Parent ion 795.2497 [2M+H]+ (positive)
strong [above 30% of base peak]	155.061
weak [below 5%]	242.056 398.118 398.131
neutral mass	397.1209
formula	C19H19N5O3S
precursor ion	C38H39N10O6S2+
fragments	155.061 C10H7N2+
groups	nitrile; sulfonamide; pyridine; pyrimidine
smiles	CCS(=O)(=O)N1CCc2c(ncn(Cc3cn4ccccc4c3C#N)c2=O)C1
name	2-{[7-(ethanesulfonyl)-4-oxo-3H,4H,5H,6H,7H,8H-pyrido[3,4-d]pyrimidin-3-yl]methyl}indolizine-1-carbonitrile
instrument	Bruker timsTOF Pro 2
collision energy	60 eV
ccs	264.6
